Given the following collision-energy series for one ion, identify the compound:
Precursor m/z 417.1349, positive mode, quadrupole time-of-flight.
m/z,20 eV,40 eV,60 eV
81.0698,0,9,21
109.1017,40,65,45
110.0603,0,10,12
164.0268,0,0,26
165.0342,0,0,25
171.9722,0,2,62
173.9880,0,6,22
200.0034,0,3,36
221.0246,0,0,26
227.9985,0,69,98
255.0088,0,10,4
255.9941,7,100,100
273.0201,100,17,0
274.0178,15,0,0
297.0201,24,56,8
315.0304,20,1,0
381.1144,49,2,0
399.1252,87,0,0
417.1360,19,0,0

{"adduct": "[M+H]+", "fragments": "399.1252 C19H25Cl2N2O3+, 381.1144 C19H23Cl2N2O2+, 315.0304 C13H13Cl2N2O3+, 297.0201 C13H11Cl2N2O2+, 273.0201 C11H11Cl2N2O2+, 227.9985 C10H8Cl2NO+, 200.0034 C9H8Cl2N+, 173.9880 C7H6Cl2N+", "formula": "C19H26Cl2N2O4", "smiles": "CC(C)(C)C(O)CC(CO)NC(=O)C1CCN(c2ccc(Cl)c(Cl)c2)C1=O"}
